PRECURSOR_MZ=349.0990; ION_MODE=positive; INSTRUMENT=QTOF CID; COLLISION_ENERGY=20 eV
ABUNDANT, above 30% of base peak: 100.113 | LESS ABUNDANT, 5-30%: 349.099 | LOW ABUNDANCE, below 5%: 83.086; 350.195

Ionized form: [M+H]+
Deduce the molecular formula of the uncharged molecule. C14H21ClN2O4S
Determine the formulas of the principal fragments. 100.113 C6H14N+; 83.086 C6H11+
Detected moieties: ester; methoxy; primary amine; sulfonamide; benzene ring; aryl chloride
SMILES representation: S(=O)(=O)(NC(CC)(CC)CN)c1ccc(C(=O)OC)c(Cl)c1
